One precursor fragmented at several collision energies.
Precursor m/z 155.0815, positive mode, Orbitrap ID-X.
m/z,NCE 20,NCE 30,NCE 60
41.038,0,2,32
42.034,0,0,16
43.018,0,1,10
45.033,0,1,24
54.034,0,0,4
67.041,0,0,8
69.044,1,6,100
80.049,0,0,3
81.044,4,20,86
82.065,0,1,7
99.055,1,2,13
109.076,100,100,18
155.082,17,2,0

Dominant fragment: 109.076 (C6H9N2+) at low energy, 69.044 (C3H5N2+) at high energy.
{"adduct": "[M+H]+", "fragments": "109.076 C6H9N2+, 99.055 C4H7N2O+, 81.044 C4H5N2+, 69.044 C3H5N2+, 45.033 C2H5O+, 41.038 C3H5+", "formula": "C7H10N2O2", "smiles": "CCC(C(=O)O)n1cccn1", "name": "2-(1H-pyrazol-1-yl)butanoic acid"}
